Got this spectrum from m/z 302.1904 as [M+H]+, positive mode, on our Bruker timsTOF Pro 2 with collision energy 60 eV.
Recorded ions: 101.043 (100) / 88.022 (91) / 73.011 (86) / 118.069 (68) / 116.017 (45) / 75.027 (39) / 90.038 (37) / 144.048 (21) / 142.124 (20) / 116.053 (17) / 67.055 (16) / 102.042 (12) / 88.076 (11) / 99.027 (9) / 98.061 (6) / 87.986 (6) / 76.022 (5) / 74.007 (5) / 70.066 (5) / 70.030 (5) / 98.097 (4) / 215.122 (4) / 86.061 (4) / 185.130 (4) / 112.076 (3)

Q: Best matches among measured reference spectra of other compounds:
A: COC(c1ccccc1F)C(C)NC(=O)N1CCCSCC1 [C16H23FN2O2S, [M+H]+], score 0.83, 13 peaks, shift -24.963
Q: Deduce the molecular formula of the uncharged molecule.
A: C14H27N3O2S
Q: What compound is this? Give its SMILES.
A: CC(NC(=O)N1CCCSCC1)C(C)N1CCOCC1
